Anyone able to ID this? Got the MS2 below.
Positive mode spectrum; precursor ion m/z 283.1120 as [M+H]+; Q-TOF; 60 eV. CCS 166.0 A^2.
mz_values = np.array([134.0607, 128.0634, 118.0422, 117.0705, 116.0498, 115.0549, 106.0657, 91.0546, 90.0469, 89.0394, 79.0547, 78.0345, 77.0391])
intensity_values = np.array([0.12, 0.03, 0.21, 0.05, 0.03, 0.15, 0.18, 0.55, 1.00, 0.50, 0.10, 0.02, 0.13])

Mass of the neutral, [M+H]+ basis: 283.1120 - 1.0073 = 282.1047 Da
Taking C13H18N2O3S from the 31 candidates at 10 ppm (+3.2 ppm error, RDBE 6).
Diagnostic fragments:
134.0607 C8H8NO+, loss of C5H11NO2S
118.0422 C8H6O+, loss of C5H13N2O2S
106.0657 C7H8N+, loss of C6H11NO3S
91.0546 C7H7+, loss of C6H12N2O3S; benzyl/tropylium
90.0469 C7H6+, loss of C6H13N2O3S
89.0394 C7H5+, loss of C6H14N2O3S
79.0547 C6H7+, loss of C7H12N2O3S
77.0391 C6H5+, loss of C7H14N2O3S; phenyl
Parts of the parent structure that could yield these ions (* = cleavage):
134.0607 *Cc1cccc(C(=O)N*)c1
118.0422 *Cc1cccc(C(*)=O)c1
91.0546 *Cc1cccc(*)c1
90.0469 *Cc1cccc(*)c1
Taken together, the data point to C=CCC(C)NC(=O)c1cccc(CS(N)(=O)=O)c1 (C13H18N2O3S).
